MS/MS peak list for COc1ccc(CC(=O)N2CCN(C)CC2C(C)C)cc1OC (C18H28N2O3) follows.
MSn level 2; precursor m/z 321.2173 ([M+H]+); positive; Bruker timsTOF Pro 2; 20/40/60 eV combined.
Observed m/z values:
strong (>30%): 143.155 151.076 321.218
medium (5-30%): 100.113 107.050
weak (<5%): 87.093 135.045 141.140
